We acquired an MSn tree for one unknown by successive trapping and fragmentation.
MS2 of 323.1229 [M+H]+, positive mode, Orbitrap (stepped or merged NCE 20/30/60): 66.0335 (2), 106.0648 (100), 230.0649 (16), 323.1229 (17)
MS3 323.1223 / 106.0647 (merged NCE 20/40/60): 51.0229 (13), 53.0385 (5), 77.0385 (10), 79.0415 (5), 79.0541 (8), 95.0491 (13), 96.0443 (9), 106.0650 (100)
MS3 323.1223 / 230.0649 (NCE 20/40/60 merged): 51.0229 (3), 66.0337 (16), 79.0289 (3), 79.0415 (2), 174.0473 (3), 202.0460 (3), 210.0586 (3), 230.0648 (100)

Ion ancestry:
C14H14F3N6+, minus C7H6F3N5 gives C7H8N+
C14H14F3N6+, minus C6H7N gives C8H7F3N5+
1. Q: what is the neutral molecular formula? C14H13F3N6
2. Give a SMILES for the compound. CN(CCc1ccncc1)c1ccc2nnc(C(F)(F)F)n2n1
